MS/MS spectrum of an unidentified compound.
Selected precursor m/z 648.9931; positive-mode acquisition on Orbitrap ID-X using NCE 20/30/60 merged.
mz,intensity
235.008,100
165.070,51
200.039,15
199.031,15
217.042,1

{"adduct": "[M]+", "formula": "C31H23Cl6N2O+", "smiles": "Clc1ccc(C(c2ccc(Cl)cc2)n2cc[n+](CC(OCc3ccc(Cl)cc3Cl)c3ccc(Cl)cc3Cl)c2)cc1", "name": "Calmidazolium"}
